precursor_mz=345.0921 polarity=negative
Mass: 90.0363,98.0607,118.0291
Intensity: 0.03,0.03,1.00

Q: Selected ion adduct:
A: [M-H]-
Q: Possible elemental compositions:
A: C14H19FN2O5S (-1.4 ppm), C17H18N2O4S (+1.9 ppm), C15H20F2N2OS2 (+2.5 ppm), C8H17F3N8S2 (+7.0 ppm); 92 CHNOPSFCl formulas within 10 ppm
Q: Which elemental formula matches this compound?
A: C17H18N2O4S
Q: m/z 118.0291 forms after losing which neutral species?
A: C10H13NO3S
Q: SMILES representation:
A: COc1ccccc1-c1nc(C(=O)N2CCC(C)(C(=O)O)C2)cs1
Q: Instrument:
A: Bruker timsTOF Pro 2
Q: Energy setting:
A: 60 eV
Q: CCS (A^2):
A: 198.0
